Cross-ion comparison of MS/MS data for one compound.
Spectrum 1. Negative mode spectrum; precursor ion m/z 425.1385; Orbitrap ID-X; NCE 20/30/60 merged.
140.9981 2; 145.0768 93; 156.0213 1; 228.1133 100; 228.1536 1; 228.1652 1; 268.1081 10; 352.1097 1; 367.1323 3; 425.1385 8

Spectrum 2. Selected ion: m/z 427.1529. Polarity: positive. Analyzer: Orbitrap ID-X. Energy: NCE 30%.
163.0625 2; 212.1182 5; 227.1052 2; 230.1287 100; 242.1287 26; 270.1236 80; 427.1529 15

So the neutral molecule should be 426.1458 from 425.1385 as [M-H]-; 426.1456 from 427.1529 as [M+H]+.
What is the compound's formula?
C22H23ClN4O3
Annotate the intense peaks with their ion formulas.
from the [M+H]+ precursor, 270.1236 C15H16N3O2+; 242.1287 C14H16N3O+; 230.1287 C13H16N3O+; 212.1182 C13H14N3+
Give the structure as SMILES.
COc1ccc(NC(=O)Cn2c(Nc3cc(C)cc(C)c3)nc(C)cc2=O)cc1Cl
